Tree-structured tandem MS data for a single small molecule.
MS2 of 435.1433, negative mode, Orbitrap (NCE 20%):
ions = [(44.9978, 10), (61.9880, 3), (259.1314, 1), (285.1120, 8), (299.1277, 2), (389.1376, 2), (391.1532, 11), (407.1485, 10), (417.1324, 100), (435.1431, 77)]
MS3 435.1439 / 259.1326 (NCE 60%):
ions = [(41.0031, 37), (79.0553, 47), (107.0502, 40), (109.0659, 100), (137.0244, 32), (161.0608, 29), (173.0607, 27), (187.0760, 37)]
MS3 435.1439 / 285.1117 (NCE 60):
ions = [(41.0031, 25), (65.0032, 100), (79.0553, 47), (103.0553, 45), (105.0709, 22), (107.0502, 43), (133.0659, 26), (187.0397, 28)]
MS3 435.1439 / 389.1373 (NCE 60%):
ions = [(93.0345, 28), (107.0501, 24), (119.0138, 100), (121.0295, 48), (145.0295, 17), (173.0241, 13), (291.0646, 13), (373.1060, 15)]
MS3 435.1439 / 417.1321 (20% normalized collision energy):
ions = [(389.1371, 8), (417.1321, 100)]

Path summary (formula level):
C25H23O7-, minus C9H4O4 gives C16H19O3-
C25H23O7-, minus C8H6O3 gives C17H17O4-
C25H23O7-, minus CH2O2 gives C24H21O5-
C25H23O7-, minus H2O gives C25H21O6-
ADDUCT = [M-H]-
FORMULA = C25H24O7
SMILES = CC(C)=CCc1c2c(c(O)c3c1OC1Oc4cc(O)ccc4C1(O)C3=O)C=CC(C)(C)O2
NAME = Erysenegalensein J
